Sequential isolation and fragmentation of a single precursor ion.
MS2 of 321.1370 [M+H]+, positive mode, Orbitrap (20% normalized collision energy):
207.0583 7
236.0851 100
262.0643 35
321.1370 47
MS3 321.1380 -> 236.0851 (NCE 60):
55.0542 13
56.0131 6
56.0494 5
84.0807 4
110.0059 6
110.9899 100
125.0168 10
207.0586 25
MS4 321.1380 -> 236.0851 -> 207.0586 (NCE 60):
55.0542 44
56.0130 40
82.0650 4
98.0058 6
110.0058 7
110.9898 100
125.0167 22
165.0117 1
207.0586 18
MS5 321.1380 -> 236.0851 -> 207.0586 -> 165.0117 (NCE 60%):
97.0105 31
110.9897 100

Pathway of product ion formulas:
C15H21N4O2S+ -(C4H7NO)-> C11H14N3OS+ -(CH3N)-> C10H11N2OS+ -(C3H6)-> C7H5N2OS+
From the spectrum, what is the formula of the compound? C15H20N4O2S. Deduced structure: CC(C)NC(=O)N1CCCC(c2nnc(-c3cccs3)o2)C1.
